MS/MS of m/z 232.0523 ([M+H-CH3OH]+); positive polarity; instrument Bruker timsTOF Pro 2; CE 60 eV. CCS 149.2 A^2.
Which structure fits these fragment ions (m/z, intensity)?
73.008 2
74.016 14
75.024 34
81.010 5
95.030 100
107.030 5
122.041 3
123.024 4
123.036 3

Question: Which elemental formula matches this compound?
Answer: C12H10FN3O3
Question: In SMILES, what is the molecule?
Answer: COC(=O)c1n[nH]cc1NC(=O)c1cccc(F)c1
